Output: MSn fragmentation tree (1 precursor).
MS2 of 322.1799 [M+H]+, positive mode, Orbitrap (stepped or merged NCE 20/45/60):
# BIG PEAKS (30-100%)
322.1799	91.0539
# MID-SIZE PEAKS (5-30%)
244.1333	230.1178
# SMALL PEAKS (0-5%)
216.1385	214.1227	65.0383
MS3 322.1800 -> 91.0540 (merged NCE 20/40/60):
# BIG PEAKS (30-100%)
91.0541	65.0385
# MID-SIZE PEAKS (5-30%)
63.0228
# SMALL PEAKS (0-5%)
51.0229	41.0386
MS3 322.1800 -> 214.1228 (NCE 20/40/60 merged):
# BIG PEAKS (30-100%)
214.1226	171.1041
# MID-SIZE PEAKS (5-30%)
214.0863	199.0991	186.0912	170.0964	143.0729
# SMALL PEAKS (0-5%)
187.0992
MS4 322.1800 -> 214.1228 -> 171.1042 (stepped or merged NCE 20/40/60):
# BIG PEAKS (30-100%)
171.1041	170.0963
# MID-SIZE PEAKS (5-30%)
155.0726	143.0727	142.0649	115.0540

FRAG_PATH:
C21H24NO2+ -(C14H17NO2)-> C7H7+
C21H24NO2+ -(C7H8O)-> C14H16NO+ -(C2H3O)-> C12H13N+
{"formula": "C21H23NO2", "smiles": "COc1ccc2c(c1)C(=O)N(Cc1ccccc1)C1CCCCC21", "name": "5-benzyl-8-methoxy-1,3,4,4a,5,10b-hexahydro-6(2H)-phenanthridinone"}
